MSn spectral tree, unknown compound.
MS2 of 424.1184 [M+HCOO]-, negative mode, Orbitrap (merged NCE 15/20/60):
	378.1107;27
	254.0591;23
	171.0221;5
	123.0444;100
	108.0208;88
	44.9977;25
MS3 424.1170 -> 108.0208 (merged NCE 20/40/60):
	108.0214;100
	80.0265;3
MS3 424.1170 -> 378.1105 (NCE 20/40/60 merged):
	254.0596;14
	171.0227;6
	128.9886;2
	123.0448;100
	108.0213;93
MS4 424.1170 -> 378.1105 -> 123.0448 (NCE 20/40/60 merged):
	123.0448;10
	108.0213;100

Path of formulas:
C18H22N3O7S- -(CH2O2)-> C17H20N3O5S- -(C10H13N3O3S)-> C7H7O2-
1. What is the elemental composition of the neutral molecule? C17H21N3O5S
2. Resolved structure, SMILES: COc1ccccc1OCCNS(=O)(=O)c1cc2n(c1)CCCNC2=O
